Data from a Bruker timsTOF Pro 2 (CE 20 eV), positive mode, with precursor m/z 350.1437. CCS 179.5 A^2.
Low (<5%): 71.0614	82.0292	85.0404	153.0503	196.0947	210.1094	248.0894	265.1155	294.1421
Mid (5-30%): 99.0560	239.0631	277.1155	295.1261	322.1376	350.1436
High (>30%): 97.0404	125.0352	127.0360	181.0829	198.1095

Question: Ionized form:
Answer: [M+H]+
Question: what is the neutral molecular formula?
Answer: C16H17F2N5O2
Question: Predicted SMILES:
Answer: NC(=O)Cn1cc(C(=O)NCC2(c3c(F)cccc3F)CCC2)nn1
